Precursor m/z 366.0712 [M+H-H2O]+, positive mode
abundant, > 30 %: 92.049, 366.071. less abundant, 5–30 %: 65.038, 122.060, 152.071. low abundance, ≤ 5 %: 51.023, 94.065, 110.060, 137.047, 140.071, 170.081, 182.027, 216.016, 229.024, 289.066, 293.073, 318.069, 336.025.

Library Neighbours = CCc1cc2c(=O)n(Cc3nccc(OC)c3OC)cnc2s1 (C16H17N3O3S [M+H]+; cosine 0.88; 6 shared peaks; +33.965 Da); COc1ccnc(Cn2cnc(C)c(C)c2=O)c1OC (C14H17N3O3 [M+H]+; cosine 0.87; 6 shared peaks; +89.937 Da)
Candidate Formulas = C27H10FNO (-0.4 ppm), C16H15F2N3O4S (-1.7 ppm), C11H24ClFNO6PS (+2.7 ppm), C22H10F5N (+3.0 ppm); 82 CHNOPSFCl formulas within 5 ppm
Formula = C16H15F2N3O4S
Smiles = COc1ccnc(C[S+]([O-])c2nc3ccc(OC(F)F)cc3[nH]2)c1OC
Name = pantoprazole
Instrument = Orbitrap ID-X
Collision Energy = stepped or merged NCE 20/45/60
